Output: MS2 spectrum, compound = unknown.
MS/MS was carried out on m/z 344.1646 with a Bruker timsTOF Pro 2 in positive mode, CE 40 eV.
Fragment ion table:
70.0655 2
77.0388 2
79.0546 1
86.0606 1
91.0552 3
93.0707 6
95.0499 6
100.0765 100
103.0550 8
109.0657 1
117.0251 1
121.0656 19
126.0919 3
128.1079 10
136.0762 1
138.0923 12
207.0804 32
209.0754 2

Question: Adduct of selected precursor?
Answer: [M+H]+
Question: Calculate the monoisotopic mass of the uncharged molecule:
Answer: 343.1566
Question: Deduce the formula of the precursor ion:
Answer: C15H26N3O4S+
Question: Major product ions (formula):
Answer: 138.0923 C8H12NO+; 128.1079 C7H14NO+; 126.0919 C7H12NO+; 121.0656 C8H9O+; 103.0550 C8H7+; 100.0765 C5H10NO+; 95.0499 C6H7O+; 93.0707 C7H9+
Question: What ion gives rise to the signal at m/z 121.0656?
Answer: C8H9O+
Question: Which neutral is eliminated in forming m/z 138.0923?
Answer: C7H14N2O3S
Question: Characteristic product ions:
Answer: 100.0765 = methylene-morpholinium
Question: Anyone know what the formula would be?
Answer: C15H25N3O4S
Question: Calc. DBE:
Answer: 5
Question: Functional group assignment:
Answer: tertiary amine; sulfonamide; morpholine; pyrrolidine; furan
Question: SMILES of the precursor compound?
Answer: CC(CN1CCOCC1)NS(=O)(=O)N1CCCC1c1ccco1
